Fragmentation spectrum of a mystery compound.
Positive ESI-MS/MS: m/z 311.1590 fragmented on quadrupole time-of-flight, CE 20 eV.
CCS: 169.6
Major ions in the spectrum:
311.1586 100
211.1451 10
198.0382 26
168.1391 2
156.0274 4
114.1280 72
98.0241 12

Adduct [M+H]+ -> M = 311.1590 - 1.0073 = 310.1517 Da
10 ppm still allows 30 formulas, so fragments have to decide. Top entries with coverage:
C9H23N6O4P -0.4 ppm, 100%
C15H22N2O5 -3.7 ppm, 100%
C13H21F3N2O3 +4.2 ppm, 100%
C11H18N8O3 +5.0 ppm, 100%
C16H20F2N2O2 +7.9 ppm, 100%
Both C13H21F3N2O3 and C15H22N2O5 account for the product ions equally. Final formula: C13H21F3N2O3 (+4.2 ppm, RDBE 3).
Breaking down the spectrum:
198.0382 C6H7F3NO3+, loss of C7H15N
156.0274 C4H5F3NO2+, loss of C9H17NO
114.1280 C7H16N+, loss of C6H6F3NO3
98.0241 C4H4NO2+, loss of C9H18F3NO
Everything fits CC1CCCC(C)N1C(=O)CCNC(=O)OCC(F)(F)F, a C13H21F3N2O3 molecule.
